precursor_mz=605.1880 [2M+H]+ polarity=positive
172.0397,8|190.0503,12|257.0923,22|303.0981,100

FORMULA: C15H14N2O5
FRAGMENTS: 303.0981 C15H15N2O5+, 257.0923 C14H13N2O3+, 172.0397 C10H6NO2+
SMILES: O=C(NC1CCOC1C(=O)O)c1cc(O)nc2ccccc12
INSTRUMENT: Bruker timsTOF Pro 2
COLLISION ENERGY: 40 eV
CCS: 228.0
